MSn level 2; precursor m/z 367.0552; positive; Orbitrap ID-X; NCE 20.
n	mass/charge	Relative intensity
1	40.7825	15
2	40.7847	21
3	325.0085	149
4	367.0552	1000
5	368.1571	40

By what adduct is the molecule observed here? [M+H]+. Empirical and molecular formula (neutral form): C18H15BrN4. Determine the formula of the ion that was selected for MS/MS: C18H16BrN4+. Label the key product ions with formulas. 325.0085 C15H10BrN4+. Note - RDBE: 13. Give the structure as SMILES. CCCn1c(-c2ccc(Br)cc2)nc2nc3ccccc3nc21. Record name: 2-(4-bromophenyl)-1-propyl-1H-imidazo[4,5-b]quinoxaline.
